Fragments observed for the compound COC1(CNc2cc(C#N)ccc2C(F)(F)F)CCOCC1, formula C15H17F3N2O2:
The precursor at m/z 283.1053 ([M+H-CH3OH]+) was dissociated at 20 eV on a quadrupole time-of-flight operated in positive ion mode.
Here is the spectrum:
MZ	97.0649	283.1057	67.0542	265.0954	79.0543	69.0698
abundance	100	33	15	15	11	6
